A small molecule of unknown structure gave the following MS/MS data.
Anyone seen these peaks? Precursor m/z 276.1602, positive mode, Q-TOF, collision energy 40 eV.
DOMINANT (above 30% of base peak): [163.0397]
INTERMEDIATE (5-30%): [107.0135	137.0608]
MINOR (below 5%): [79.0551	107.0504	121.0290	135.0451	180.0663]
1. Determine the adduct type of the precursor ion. [M+H]+
2. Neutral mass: 275.1521
3. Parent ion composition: C16H22NO3+
4. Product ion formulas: 163.0397 C9H7O3+, 137.0608 C8H9O2+, 107.0135 C6H3O2+
5. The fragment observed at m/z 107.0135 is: C6H3O2+
6. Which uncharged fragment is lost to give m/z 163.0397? C7H15N
7. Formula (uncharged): C16H21NO3
8. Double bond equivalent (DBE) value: 7
9. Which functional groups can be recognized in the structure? amide; benzene ring
10. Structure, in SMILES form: CC(C)C1(CNC(=O)c2cccc3c2OCCO3)CC1
11. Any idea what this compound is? N-{[1-(propan-2-yl)cyclopropyl]methyl}-2,3-dihydro-1,4-benzodioxine-5-carboxamide
